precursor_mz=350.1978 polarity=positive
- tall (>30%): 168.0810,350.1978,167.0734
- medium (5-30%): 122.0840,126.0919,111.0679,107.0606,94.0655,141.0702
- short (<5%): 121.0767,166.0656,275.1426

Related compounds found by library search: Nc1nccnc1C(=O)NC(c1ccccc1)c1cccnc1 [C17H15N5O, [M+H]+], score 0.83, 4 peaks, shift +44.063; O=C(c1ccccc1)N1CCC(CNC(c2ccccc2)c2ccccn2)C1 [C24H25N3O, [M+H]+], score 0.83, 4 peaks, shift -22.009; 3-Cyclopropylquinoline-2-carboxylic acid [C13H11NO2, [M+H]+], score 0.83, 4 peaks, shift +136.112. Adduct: [M+H]+. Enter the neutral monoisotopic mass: 349.1903. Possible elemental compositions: C20H23N5O (+0.8 ppm), C20H28FNOS (+8.5 ppm), C11H26F3N5O4 (-9.1 ppm), C18H33Cl2NO (-9.7 ppm); 31 CHNOPSFCl formulas within 10 ppm. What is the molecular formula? C20H23N5O. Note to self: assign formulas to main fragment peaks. 168.0810 C12H10N+; 167.0734 C12H9N+; 166.0656 C12H8N+; 122.0840 C7H10N2+; 121.0767 C7H9N2+; 107.0606 C6H7N2+; 94.0655 C6H8N+. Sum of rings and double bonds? 12. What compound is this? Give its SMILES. COC1CN(Cc2cccc(-c3cccnc3)c2)CC1c1cn(C)nn1. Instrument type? Bruker timsTOF Pro 2. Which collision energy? 20/40/60 eV combined. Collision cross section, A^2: 189.8.
